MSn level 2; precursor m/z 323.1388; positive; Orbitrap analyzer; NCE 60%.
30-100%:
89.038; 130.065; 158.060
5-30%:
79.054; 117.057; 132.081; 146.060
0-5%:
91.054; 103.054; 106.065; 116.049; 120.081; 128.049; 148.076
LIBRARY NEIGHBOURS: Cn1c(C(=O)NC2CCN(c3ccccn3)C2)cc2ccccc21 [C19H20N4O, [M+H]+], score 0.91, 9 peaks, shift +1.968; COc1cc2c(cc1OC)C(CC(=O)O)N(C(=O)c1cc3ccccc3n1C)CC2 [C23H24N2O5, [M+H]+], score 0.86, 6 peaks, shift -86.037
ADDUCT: [M+H]+
FORMULA: C19H18N2O3
PRECURSOR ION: C19H19N2O3+
FRAGMENTS: 158.060 C10H8NO+, 146.060 C9H8NO+, 132.081 C9H10N+, 130.065 C9H8N+, 117.057 C8H7N+, 91.054 C7H7+, 89.038 C7H5+, 79.054 C6H7+
CLASS: Organic acids and derivatives > Carboxylic acids and derivatives
NAME: EiM08-36801
SMILES: Cn1c(C(=O)NC(Cc2ccccc2)C(=O)O)cc2ccccc21
